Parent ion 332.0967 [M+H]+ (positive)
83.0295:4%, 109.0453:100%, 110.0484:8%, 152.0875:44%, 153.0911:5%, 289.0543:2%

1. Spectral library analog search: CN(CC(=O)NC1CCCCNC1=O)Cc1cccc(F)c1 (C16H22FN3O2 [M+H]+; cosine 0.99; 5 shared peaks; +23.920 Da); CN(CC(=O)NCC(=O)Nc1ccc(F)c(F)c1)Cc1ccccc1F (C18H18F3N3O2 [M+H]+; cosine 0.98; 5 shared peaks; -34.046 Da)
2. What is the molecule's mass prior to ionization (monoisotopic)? 331.0888
3. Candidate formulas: C17H15ClFN3O (+2.0 ppm), C8H22N5O3PS2 (-2.2 ppm), C15H17N5S2 (-9.4 ppm); 64 CHNOPSFCl formulas within 10 ppm
4. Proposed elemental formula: C17H15ClFN3O
5. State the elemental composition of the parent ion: C17H16ClFN3O+
6. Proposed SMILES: CN(Cc1ccc(F)cc1)Cc1nnc(-c2ccc(Cl)cc2)o1
7. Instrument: Bruker timsTOF Pro 2
8. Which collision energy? stepped 20/40/60 eV
9. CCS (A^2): 182.6
